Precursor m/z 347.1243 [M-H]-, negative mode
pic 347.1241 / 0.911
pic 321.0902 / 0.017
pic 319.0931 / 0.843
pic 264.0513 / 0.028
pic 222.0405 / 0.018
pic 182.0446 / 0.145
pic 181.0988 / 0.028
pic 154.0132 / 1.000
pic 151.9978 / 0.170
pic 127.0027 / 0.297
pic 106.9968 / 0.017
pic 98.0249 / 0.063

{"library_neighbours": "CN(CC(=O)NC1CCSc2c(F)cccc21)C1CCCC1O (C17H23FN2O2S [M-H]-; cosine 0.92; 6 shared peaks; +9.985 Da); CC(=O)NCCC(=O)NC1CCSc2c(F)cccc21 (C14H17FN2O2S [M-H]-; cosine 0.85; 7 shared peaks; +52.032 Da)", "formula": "C18H21FN2O2S", "fragments": "319.0931 C16H16FN2O2S-; 154.0132 C7H5FNS-; 127.0027 C6H4FS-", "name": "1-(cyclopropylmethyl)-N-(8-fluoro-3,4-dihydro-2H-1-benzothiopyran-4-yl)-5-oxopyrrolidine-3-carboxamide", "smiles": "O=C(NC1CCSc2c(F)cccc21)C1CC(=O)N(CC2CC2)C1", "instrument": "Bruker timsTOF Pro 2", "collision_energy": "stepped 20/40/60 eV", "ccs": "185.0"}
